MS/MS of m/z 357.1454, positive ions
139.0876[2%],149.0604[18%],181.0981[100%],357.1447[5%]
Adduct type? [M+H]+. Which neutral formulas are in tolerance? C19H20N2O5 (+2.5 ppm), C17H22F2N2O2S (+3.1 ppm), C10H25N6O4PS (-4.0 ppm), C14H18F2N6O3 (-7.6 ppm), C18H23F2O3P (+8.0 ppm); 77 CHNOPSFCl formulas within 10 ppm. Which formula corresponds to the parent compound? C19H20N2O5. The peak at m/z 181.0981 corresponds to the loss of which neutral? C10H8O3. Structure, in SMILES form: COc1ccc(NC(C)=O)cc1NC(=O)Cc1ccc2c(c1)OCCO2. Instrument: Bruker timsTOF Pro 2. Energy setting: 20 eV. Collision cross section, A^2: 183.9.
